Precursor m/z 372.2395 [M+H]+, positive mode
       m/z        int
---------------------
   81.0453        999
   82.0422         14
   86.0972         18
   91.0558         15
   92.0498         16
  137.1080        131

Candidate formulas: C20H29N5O2 (+0.3 ppm), C17H33ClF3N3 (+1.9 ppm), C12H33N7O4S (+2.0 ppm), C13H34FN7S2 (+5.7 ppm), C13H34N5O5P (+6.6 ppm); 29 CHNOPSFCl formulas within 10 ppm. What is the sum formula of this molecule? C20H29N5O2. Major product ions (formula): 137.1080 C8H13N2+; 81.0453 C4H5N2+. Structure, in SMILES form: C(C)(=O)NCc1cc(OC2CCN(Cc3cnn(CC(C)C)c3)C2)ccn1. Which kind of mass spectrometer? Bruker timsTOF Pro 2. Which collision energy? 60 eV. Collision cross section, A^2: 200.8.
